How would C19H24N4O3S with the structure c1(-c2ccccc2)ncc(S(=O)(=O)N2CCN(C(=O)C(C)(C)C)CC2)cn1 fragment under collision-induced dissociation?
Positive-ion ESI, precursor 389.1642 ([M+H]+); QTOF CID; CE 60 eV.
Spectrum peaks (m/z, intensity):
- tall, above 30% of base peak: 85.0771, 104.0505, 156.0681
- medium, 5-30%: 83.0611, 102.0018, 128.0501, 129.0589, 144.0453, 155.0605, 157.0761, 158.0841, 223.0545
